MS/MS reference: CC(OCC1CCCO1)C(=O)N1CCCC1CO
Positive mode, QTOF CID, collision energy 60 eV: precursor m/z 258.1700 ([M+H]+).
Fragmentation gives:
[67.0546, 0.06]  [70.0657, 0.04]  [80.0503, 0.05]  [82.0660, 0.19]  [84.0816, 1.00]  [85.0657, 0.28]  [94.0663, 0.02]  [97.0888, 0.05]  [100.0755, 0.13]  [102.0921, 0.35]
[110.0970, 0.08]  [114.0914, 0.03]  [126.0918, 0.12]  [128.1079, 0.38]
CCS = 155.1
